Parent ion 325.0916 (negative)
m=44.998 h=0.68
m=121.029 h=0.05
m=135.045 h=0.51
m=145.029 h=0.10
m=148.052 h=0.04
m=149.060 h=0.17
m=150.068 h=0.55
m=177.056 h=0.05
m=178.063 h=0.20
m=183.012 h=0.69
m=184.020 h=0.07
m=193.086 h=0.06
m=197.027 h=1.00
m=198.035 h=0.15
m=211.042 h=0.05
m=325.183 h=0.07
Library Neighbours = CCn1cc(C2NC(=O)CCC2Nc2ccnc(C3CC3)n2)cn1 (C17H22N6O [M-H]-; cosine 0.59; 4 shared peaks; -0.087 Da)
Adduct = [M-H]-
Candidate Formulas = C17H12F2N4O (+2.9 ppm), C13H17F3O6 (+3.5 ppm), C15H18O8 (-4.0 ppm), C9H16F2N6O3S (+4.9 ppm); 35 CHNOPSFCl formulas within 5 ppm
Formula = C15H18O8
Precursor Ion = C15H17O8-
Groups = carboxylic acid; lactone; phenol; alcohol; methoxy; benzene ring
Name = Secodihydro-hydramicromelin B
Smiles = COc1cc(O)c(CCC(=O)O)cc1C1OC(=O)C(C)(O)C1O
Instrument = Orbitrap ID-X
Collision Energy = NCE 60
